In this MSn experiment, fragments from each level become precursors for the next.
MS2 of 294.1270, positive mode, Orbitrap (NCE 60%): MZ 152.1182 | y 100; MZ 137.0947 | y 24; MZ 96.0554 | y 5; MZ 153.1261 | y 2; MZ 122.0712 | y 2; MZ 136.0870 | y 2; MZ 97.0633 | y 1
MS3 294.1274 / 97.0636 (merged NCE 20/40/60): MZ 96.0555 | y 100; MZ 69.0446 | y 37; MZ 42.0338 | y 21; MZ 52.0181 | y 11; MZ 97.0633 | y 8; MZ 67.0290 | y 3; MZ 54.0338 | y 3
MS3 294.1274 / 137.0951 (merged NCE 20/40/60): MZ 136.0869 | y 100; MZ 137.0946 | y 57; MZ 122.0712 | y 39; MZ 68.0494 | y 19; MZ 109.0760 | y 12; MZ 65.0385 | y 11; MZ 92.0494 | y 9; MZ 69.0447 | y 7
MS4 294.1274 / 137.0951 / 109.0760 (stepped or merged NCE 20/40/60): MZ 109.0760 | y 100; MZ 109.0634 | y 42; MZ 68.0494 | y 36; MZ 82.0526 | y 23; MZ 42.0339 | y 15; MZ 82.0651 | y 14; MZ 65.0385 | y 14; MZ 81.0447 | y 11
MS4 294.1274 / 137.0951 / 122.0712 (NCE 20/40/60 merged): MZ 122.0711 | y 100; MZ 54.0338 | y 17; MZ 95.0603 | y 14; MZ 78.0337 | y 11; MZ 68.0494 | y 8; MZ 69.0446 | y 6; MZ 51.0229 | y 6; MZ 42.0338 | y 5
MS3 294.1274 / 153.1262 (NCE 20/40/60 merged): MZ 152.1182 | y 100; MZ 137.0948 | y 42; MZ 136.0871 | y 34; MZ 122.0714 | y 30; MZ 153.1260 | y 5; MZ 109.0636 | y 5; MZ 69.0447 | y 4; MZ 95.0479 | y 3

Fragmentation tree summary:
C14H20N3O2S+, minus C10H13O2S gives C4H7N3+
C14H20N3O2S+, minus C7H9O2S gives C7H11N3+, minus CH2N gives C6H9N2+
C14H20N3O2S+, minus C7H9O2S gives C7H11N3+, minus CH3 gives C6H8N3+
C14H20N3O2S+, minus C6H5O2S gives C8H15N3+
Which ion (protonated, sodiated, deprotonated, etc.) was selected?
[M+H]+
Formula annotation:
C14H19N3O2S
Give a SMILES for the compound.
Cn1nc(C(C)(C)C)cc1NS(=O)(=O)c1ccccc1
